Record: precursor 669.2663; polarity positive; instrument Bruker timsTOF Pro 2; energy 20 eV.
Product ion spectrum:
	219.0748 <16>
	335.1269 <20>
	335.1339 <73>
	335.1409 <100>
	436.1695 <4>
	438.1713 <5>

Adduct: [2M+H]+
Formula: C18H17F3N2O
Precursor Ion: C36H35F6N4O2+
